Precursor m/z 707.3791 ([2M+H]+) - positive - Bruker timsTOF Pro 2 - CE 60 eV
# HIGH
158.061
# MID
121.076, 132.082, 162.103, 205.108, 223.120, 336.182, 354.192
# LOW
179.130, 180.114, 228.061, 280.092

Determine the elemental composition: C19H23N5O2. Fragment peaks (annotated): 354.192 C19H24N5O2+; 223.120 C10H15N4O2+; 162.103 C9H12N3+; 158.061 C10H8NO+; 121.076 C7H9N2+. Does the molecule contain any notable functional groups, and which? amide; alcohol; benzene ring; indole. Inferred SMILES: Cn1cnnc1C1CC(O)C(CNC(=O)c2cc3ccccc3n2C)C1.
